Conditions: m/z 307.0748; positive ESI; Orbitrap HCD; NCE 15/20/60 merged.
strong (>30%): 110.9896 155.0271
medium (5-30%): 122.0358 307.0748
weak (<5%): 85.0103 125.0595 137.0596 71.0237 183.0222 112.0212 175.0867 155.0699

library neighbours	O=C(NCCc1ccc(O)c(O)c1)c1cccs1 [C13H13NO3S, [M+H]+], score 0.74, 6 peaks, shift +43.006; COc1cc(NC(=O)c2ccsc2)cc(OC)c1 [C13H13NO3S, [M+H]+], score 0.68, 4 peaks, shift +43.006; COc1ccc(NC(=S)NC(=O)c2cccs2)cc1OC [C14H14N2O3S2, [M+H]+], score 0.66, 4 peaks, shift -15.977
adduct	[M+H]+
formula	C14H14N2O4S
smiles	c1ccc(OC)c(OCC(=O)NNC(=O)c2cccs2)c1
